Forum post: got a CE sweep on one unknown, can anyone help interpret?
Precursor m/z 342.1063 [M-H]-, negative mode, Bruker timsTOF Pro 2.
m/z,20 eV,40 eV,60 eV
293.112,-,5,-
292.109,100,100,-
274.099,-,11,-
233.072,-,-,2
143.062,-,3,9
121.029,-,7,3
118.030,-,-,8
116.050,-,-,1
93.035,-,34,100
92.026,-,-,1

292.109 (C17H14N3O2-) rules the low-energy spectrum, and 93.035 (C6H5O-) rules the high-energy one.
MolecularFormula:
C18H15F2N3O2
Write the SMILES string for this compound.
c1ccnn1-c1ccc(CNC(=O)c2ccccc2OC(F)F)cc1
